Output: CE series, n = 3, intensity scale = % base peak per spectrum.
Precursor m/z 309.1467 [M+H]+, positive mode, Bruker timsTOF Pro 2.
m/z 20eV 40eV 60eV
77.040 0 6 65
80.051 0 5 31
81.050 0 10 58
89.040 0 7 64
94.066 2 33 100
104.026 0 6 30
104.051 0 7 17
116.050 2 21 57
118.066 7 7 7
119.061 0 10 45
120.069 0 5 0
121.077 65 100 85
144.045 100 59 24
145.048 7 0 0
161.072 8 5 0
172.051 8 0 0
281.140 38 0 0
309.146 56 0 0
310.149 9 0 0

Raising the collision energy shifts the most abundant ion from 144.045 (C9H6NO+) to 94.066 (C6H8N+).
Q: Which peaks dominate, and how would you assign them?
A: 144.045 C9H6NO+; 121.077 C7H9N2+; 119.061 C7H7N2+; 116.050 C8H6N+; 104.051 C7H6N+; 94.066 C6H8N+; 89.040 C7H5+; 80.051 C5H6N+
Q: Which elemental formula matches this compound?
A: C16H16N6O
Q: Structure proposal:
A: O=C(NC1CCc2[nH]ncc2C1)c1ccc(-n2ccnn2)cc1
